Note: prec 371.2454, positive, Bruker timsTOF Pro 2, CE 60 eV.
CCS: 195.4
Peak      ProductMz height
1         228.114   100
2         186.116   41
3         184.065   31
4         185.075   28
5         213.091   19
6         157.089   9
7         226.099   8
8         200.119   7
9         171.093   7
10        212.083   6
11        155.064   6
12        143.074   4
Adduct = [M+H]+
Formula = C21H30N4O2
Smiles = CC(C)CC1COCCN1C(=O)NCc1cc(N(C)C)nc2ccccc12
